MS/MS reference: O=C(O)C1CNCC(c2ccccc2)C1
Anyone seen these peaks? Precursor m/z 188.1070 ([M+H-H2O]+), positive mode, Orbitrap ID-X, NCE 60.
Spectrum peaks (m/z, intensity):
# Moderate (5–30 %)
55.0176 [C3H3O+],56.0492 [C3H6N+],84.0440 [C4H6NO+],115.0538 [C9H7+],128.0616 [C10H8+],129.0696 [C10H9+],130.0647 [C9H8N+],131.0852 [C10H11+],143.0725 [C10H9N+],144.0803 [C10H10N+]
# Intense (> 30 %)
44.0493 [C2H6N+],91.0538 [C7H7+],105.0695 [C8H9+],117.0695 [C9H9+]
